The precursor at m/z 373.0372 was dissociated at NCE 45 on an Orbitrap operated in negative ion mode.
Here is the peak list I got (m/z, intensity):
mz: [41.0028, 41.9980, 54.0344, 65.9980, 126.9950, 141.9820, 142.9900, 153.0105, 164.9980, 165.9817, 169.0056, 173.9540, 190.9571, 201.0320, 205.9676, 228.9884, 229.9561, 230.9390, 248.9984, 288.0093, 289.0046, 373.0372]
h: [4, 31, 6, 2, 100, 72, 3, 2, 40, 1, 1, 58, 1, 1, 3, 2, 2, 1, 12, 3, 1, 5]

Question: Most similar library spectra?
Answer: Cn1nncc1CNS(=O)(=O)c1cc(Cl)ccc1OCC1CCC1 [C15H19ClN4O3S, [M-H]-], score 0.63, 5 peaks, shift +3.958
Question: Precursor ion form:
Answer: [M-H]-
Question: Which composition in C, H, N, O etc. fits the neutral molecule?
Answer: C13H15ClN4O5S
Question: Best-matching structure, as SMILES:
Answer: COCCOc1ccc(Cl)cc1S(=O)(=O)NC(=O)c1cnnn1C
